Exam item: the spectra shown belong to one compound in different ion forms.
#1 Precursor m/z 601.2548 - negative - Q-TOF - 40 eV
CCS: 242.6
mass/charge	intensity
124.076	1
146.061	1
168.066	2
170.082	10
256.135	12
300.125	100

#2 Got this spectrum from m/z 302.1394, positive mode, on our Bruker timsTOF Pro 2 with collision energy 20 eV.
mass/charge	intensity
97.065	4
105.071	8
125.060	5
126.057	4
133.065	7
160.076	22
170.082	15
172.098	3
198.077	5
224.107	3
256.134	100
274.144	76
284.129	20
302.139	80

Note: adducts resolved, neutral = 301.1310 from 601.2548 as [2M-H]-; 301.1321 from 302.1394 as [M+H]+.
- Elemental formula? C17H19NO4
- Peak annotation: from the [2M-H]- precursor, 300.125 C17H18NO4-, 256.135 C16H18NO2-, 170.082 C8H12NO3-
- Annotated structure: O=C(C1Cc2ccccc21)N1CC2COCCC2(C(=O)O)C1
